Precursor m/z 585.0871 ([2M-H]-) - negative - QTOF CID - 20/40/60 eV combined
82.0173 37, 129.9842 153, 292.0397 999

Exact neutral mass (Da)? 293.0470. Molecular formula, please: C12H11N3O4S. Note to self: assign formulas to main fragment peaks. 292.0397 C12H10N3O4S-.
